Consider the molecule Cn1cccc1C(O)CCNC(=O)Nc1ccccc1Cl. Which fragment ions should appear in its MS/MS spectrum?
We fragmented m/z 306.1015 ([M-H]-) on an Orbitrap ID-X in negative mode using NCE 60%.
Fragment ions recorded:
Peak: 126.011 / 1000, Peak: 122.060 / 387, Peak: 90.034 / 241, Peak: 66.034 / 115, Peak: 44.014 / 230, Peak: 41.998 / 381, Peak: 41.003 / 33
